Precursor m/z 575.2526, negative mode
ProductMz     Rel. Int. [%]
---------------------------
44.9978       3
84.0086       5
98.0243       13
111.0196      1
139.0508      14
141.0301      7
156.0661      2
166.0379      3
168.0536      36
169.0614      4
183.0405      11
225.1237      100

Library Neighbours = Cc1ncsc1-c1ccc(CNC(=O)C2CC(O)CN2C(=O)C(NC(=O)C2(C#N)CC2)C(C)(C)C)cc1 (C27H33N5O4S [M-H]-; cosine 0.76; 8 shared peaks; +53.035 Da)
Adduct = [M+HCOO]-
Formula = C27H38N4O5S
Rdbe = 11
Smiles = Cc1ncsc1-c1ccc(CNC(=O)C2CC(O)CN2C(=O)C(NC(=O)OC(C)(C)C)C(C)(C)C)cc1
Name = (S,R,S)-AHPC-Boc
Instrument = Orbitrap ID-X
Collision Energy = NCE 60%
